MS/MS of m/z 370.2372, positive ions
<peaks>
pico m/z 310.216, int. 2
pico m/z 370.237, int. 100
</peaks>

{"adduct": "[M+H]+", "neutral_mass": "369.2304", "formula": "C23H31NO3", "name": "Norgestimate", "smiles": "C#CC1(OC(C)=O)CCC2C3CCC4=CC(=NO)CCC4C3CCC21CC", "instrument": "Orbitrap ID-X", "collision_energy": "20% (normalized)"}
